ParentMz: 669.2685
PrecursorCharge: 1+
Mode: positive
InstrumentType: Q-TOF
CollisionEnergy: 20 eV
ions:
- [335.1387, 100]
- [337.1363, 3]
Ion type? [2M+H]+
Anyone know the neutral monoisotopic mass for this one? 334.1309
Determine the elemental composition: C15H19ClN6O
Which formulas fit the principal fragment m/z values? 335.1387 C15H20ClN6O+
